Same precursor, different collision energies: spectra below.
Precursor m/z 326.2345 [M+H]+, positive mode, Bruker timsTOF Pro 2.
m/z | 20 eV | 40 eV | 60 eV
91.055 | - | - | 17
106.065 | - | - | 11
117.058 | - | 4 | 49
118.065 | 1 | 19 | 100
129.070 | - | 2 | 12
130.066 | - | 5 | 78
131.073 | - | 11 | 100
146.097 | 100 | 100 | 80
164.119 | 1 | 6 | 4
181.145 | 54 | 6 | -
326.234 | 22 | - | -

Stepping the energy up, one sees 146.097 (C10H12N+) lose its lead to 131.073 (C9H9N+).
Fragments	181.145 C9H17N4+; 146.097 C10H12N+; 131.073 C9H9N+; 130.066 C9H8N+; 129.070 C10H9+; 118.065 C8H8N+; 117.058 C8H7N+; 106.065 C7H8N+
Formula	C19H27N5
Smiles	CC(C)c1nnc2n1CC(NC1CCCNc3ccccc31)CC2
